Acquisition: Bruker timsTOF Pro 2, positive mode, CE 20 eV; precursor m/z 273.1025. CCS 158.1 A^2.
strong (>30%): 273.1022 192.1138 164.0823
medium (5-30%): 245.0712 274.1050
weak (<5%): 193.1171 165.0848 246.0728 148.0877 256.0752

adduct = [M+H]+
formula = C10H16N4O3S
precursor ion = C10H17N4O3S+
fragments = 245.0712 C8H13N4O3S+; 192.1138 C10H14N3O+; 164.0823 C8H10N3O+
groups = sulfonamide, pyrrolidine
smiles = CCOc1nccnc1N1CCC(S(N)(=O)=O)C1
